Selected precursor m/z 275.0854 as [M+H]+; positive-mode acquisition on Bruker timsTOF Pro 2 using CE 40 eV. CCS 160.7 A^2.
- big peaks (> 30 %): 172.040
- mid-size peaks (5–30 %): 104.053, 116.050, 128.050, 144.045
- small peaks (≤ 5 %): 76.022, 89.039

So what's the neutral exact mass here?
274.0776
Possible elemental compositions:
C14H14N2O2S (+1.9 ppm), C12H19O3PS (-4.1 ppm), C11H18ClF3S (+4.2 ppm), C8H16F2N2O4S (-6.4 ppm), C10H20ClFO3S (-8.9 ppm); 40 CHNOPSFCl formulas within 10 ppm
Anyone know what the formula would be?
C14H14N2O2S
Compound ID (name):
3-(thiomorpholine-4-carbonyl)-1,4-dihydroquinolin-4-one
Report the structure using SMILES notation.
O=C(c1c[nH]c2ccccc2c1=O)N1CCSCC1
